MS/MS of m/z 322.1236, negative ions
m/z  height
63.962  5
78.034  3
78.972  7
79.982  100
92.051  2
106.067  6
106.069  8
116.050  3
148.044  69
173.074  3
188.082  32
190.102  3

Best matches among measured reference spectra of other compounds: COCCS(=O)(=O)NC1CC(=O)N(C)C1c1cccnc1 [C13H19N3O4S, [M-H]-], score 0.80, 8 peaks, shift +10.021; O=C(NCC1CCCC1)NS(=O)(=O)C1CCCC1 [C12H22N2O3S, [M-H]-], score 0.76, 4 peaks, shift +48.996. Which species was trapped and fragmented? [M-H]-. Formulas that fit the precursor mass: C15H21N3O3S (+1.6 ppm), C12H20ClF2N5O (-4.9 ppm), C11H23ClN5O2P (+9.6 ppm); 42 CHNOPSFCl formulas within 10 ppm. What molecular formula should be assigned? C15H21N3O3S. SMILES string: CN1C(=O)CC(NS(=O)(=O)CCC2CC2)C1c1cccnc1. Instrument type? Bruker timsTOF Pro 2. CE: 40 eV. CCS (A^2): 177.7.
